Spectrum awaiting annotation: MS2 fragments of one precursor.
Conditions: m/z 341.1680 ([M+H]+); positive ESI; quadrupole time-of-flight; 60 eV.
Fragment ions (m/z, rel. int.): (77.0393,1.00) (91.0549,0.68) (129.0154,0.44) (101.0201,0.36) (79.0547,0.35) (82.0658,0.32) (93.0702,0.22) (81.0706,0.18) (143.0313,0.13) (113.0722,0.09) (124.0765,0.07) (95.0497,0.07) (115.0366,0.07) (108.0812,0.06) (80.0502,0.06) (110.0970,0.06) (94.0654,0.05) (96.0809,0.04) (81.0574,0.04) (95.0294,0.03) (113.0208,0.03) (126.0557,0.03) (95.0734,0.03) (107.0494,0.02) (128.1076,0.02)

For [M+H]+ the neutral molecule weighs 341.1680 - 1.0073 = 340.1607.
Formula: C17H22F2N2O3, +2.6 ppm, RDBE 7 (one of 45 candidates at 10 ppm).
Consistent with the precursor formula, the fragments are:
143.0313 C7H5F2O+, loss of C10H18N2O2
129.0154 C6H3F2O+, loss of C11H20N2O2
101.0201 C5H3F2+, loss of C12H20N2O3
93.0702 C7H9+, loss of C10H14F2N2O3
82.0658 C5H8N+, loss of C12H15F2NO3
81.0706 C6H9+, loss of C11H14F2N2O3
79.0547 C6H7+, loss of C11H16F2N2O3
This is N-[1-(2,4-difluorophenoxy)propan-2-yl]-1-oxa-7-azaspiro[3.5]nonane-7-carboxamide (C17H22F2N2O3): CC(COc1ccc(F)cc1F)NC(=O)N1CCC2(CCO2)CC1
